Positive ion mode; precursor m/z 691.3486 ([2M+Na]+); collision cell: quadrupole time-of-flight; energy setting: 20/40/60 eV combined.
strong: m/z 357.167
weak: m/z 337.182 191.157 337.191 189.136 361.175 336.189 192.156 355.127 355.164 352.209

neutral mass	334.1794
precursor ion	C40H44N8NaO2+
fragments	357.167 C20H22N4NaO+
formula	C20H22N4O
rdbe	12
groups	amide; aniline nitrogen; benzene ring; pyridine; piperazine
smiles	Cc1cccc(N2CCN(C(=O)c3c[nH]c4ncccc34)CC2)c1C
